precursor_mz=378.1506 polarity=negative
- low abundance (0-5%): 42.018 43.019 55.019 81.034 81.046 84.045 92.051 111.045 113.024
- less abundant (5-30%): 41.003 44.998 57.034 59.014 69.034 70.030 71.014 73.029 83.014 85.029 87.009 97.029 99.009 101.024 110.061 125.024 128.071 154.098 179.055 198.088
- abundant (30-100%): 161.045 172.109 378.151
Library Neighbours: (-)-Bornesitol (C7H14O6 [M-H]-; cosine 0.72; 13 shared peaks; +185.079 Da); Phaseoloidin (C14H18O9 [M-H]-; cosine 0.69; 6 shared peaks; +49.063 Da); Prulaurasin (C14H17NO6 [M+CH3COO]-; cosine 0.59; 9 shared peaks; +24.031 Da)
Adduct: [M-H]-
Neutral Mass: 379.1591
Formula: C14H25N3O9
Class: Organic oxygen compounds > Organooxygen compounds > Carbohydrates and carbohydrate conjugates
Smiles: CC1OC(OC2C(O)C(O)C(O)C(O)C2O)C(N)CC1N=C(N)C(=O)O
Name: Kasuminl
Main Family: Streptomycetaceae
Instrument: Orbitrap ID-X
Collision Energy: NCE 20/30/60 merged
